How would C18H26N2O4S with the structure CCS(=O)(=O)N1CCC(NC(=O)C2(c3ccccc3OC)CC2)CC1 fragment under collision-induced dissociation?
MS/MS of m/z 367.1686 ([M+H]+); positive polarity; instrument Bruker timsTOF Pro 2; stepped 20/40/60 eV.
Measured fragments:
91.055 / 60
107.050 / 7
115.055 / 7
119.086 / 12
132.058 / 9
147.081 / 100
175.076 / 42
367.169 / 27
